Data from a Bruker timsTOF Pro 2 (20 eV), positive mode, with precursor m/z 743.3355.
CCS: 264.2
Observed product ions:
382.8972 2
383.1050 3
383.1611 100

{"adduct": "[2M+Na]+", "formula": "C16H28N2O5S", "fragments": "383.1611 C16H28N2NaO5S+"}
